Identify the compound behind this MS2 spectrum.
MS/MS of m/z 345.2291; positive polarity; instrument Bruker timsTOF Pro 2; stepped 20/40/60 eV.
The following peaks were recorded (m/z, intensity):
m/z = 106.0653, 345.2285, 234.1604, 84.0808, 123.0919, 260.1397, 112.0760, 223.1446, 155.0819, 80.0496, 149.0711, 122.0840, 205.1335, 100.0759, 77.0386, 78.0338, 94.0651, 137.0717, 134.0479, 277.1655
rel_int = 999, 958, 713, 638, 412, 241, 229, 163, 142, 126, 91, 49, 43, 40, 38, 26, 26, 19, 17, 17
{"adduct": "[M+H]+", "formula": "C19H28N4O2", "smiles": "CC(NC(=O)C1CCCN(C(=O)NC2CCCC2)C1)c1ccncc1"}
